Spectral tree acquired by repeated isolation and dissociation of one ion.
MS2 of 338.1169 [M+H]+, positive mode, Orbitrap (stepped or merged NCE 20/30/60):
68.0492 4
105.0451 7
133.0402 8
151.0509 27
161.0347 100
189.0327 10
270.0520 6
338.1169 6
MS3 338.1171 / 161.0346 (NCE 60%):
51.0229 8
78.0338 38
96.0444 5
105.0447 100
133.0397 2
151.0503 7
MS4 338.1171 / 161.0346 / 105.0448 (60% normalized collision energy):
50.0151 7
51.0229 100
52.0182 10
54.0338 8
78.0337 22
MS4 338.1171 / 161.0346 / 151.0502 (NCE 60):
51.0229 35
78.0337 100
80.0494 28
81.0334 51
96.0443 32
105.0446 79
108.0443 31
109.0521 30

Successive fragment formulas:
C15H20N3O4S+, minus C7H15NO2S gives C8H5N2O2+, minus C2O2 gives C6H5N2+
Formula: C15H19N3O4S
Smiles: CS(=O)(=O)C1CCCN(C(=O)c2ccc3[nH]c(=O)[nH]c3c2)CC1
